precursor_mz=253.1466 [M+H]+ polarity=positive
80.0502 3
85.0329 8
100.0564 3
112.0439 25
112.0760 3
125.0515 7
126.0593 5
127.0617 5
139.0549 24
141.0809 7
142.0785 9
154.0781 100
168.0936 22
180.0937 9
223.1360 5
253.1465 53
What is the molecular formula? C12H17FN4O. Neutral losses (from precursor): CH2O (formaldehyde) to 223.1360. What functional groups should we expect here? secondary amine; pyrimidine; aryl fluoride. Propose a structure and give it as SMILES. CCc1ncnc(N2CC(NC3COC3)C2)c1F. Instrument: Bruker timsTOF Pro 2. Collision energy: 20/40/60 eV combined. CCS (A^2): 161.3.
